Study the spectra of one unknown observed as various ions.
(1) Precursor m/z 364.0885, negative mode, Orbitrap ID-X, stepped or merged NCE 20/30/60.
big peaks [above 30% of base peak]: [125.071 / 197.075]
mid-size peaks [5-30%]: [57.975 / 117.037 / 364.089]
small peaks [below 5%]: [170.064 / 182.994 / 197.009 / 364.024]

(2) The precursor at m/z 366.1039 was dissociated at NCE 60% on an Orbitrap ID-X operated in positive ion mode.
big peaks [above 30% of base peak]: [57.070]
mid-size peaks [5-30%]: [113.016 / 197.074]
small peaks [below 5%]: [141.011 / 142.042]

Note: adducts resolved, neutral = 365.0958 from 364.0885 as [M-H]-, 365.0966 from 366.1039 as [M+H]+.
Molecular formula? C17H20ClN3O2S
Exercise: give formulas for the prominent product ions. from the [M-H]- precursor, 197.075 C9H13N2OS-
Translate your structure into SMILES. Cc1ccc(NC(=O)Cc2csc(NC(=O)C(C)(C)C)n2)cc1Cl
